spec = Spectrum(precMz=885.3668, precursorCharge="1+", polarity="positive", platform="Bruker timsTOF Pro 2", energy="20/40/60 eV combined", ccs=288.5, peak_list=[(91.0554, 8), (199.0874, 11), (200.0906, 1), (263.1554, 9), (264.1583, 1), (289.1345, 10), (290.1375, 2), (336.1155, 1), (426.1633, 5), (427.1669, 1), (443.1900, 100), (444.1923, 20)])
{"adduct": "[2M+H]+", "neutral_mass": "442.1805", "formula": "C26H23FN4O2", "rdbe": "17", "smiles": "Cc1ccc(-c2nn(Cc3ccccc3)cc2C(=O)Nc2ccc(F)c(C(N)=O)c2)cc1C"}
